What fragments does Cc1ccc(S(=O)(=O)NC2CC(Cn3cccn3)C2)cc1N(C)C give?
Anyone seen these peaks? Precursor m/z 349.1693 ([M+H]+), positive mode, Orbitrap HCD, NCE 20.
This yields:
mz|Abund|ion
67.0539|72|C5H7+
69.0444|49|C3H5N2+
134.0961|172|C9H12N+
135.0913|639|C8H11N2+
148.0866|38|C8H10N3+
152.1067|45|
215.0847|35|C9H15N2O2S+
227.0848|21|C10H15N2O2S+
281.1317|119|C14H21N2O2S+
349.1685|999|C17H25N4O2S+
